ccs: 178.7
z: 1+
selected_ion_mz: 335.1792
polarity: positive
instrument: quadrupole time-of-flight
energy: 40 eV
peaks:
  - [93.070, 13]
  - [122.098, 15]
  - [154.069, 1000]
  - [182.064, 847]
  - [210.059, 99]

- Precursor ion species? [M+H]+
- What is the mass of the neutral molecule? 334.1715
- Which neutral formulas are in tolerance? C18H26N2O2S (+1.3 ppm), C15H24F2N2O4 (+4.5 ppm), C15H25ClF2N4 (-5.0 ppm), C16H25F3N2S (+8.6 ppm), C15H27ClF4O (+9.8 ppm); 39 CHNOPSFCl formulas within 10 ppm
- What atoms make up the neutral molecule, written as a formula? C18H26N2O2S
- Give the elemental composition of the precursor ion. C18H27N2O2S+
- Formula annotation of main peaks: 210.059 C10H12NO2S+; 182.064 C9H12NOS+; 154.069 C8H12NS+
- Structure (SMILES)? C1CC1C(C)N(C(=O)Cn1c2c(sc1=O)CCCCC2)C1CC1
